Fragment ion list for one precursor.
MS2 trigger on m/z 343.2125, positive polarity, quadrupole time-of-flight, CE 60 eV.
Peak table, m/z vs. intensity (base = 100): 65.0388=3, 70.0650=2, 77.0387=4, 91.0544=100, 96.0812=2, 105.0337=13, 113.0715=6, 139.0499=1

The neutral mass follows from [M+H]+ as 343.2125 - 1.0073 = 342.2052 Da.
Accurate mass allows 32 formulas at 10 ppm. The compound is C19H26N4O2 (-1.0 ppm, 9 rings plus double bonds).
Fragment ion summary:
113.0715 C5H9N2O+, loss of C14H18N2O
91.0544 C7H7+, loss of C12H20N4O2; benzyl/tropylium
77.0387 C6H5+, loss of C13H22N4O2; phenyl
65.0388 C5H5+, loss of C14H22N4O2
Pieces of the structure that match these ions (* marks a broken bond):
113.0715 *Nc1nc(C)c(C)o1
91.0544 *Cc1ccccc1
77.0387 *c1ccccc1
Note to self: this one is Cc1nc(NC(=O)NCC2CCN(Cc3ccccc3)CC2)oc1C, C19H26N4O2.
